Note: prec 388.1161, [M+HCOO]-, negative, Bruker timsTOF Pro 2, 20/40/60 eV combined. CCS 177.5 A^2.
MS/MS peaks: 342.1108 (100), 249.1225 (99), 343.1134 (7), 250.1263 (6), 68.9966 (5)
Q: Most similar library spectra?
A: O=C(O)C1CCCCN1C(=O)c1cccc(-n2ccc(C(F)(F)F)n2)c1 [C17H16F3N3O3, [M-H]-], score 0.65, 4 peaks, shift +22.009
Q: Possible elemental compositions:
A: C12H20F3N3O3S (+0.4 ppm), C17H26ClNS2 (-4.7 ppm), C9H20Cl2FN9 (-6.9 ppm), C7H18ClF4N7O2 (+9.4 ppm), C11H22ClN3O7 (+9.5 ppm); 65 CHNOPSFCl formulas within 10 ppm
Q: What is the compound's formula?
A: C12H20F3N3O3S
Q: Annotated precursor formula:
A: C13H21F3N3O5S-
Q: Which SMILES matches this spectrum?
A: CNS(=O)(=O)N1CCC(C(=O)NC(C2CC2)C(F)(F)F)CC1
Q: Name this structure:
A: N-(1-cyclopropyl-2,2,2-trifluoroethyl)-1-(methylsulfamoyl)piperidine-4-carboxamide
